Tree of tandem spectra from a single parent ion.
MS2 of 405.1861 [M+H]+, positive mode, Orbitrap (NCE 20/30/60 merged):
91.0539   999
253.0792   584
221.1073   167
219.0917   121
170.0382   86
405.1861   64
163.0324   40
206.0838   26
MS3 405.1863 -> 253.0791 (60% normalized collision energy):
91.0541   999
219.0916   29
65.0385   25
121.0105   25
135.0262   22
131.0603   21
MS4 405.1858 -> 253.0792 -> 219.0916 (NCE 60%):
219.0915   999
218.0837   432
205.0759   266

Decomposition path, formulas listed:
C22H25N6S+ -(C7H12N4)-> C15H13N2S+ -(H2S)-> C15H11N2+
Empirical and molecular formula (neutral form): C22H24N6S
Which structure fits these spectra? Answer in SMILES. c1ccc(Cn2c(CSc3nnnn3C3CCCCC3)nc3ccccc32)cc1
